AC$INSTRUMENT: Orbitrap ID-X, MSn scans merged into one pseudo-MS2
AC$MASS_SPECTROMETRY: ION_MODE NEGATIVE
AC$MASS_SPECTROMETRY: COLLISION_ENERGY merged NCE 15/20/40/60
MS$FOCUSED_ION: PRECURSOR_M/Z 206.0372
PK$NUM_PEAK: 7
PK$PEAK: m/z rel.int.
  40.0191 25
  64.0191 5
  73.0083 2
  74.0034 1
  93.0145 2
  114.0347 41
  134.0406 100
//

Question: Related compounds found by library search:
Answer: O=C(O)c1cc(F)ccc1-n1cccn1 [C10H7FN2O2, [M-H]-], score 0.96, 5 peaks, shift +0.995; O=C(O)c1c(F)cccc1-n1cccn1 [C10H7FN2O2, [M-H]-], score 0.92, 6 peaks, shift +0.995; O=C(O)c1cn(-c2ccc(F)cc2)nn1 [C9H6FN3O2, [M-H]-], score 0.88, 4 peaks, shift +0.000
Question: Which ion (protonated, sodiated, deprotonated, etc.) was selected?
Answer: [M-H]-
Question: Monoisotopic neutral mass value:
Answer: 207.0444
Question: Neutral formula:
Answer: C9H6FN3O2
Question: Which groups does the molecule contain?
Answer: carboxylic acid, benzene ring, aryl fluoride
Question: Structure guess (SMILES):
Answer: O=C(O)c1cnnn1-c1cccc(F)c1
